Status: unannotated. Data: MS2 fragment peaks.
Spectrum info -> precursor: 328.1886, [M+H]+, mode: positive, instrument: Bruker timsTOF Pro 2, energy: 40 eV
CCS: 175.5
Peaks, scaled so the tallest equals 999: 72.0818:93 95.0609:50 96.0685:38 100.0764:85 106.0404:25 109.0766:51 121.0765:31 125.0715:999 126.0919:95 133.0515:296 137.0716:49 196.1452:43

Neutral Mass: 327.1808
Precursor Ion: C16H22N7O+
Fragments: 133.0515 C6H5N4+, 126.0919 C7H12NO+, 125.0715 C6H9N2O+, 100.0764 C5H10NO+, 72.0818 C4H10N+
Diagnostic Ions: 100.0764 = methylene-morpholinium
Formula: C16H21N7O
Rdbe: 10
Groups: tertiary amine; aniline nitrogen; nitrile; morpholine; pyrazole; pyrimidine
Smiles: CCN1CCOC(CNc2nccc(C#N)n2)C1c1ccnn1C
Name: 2-({[(2S,3S)-4-ethyl-3-(1-methyl-1H-pyrazol-5-yl)morpholin-2-yl]methyl}amino)pyrimidine-4-carbonitrile
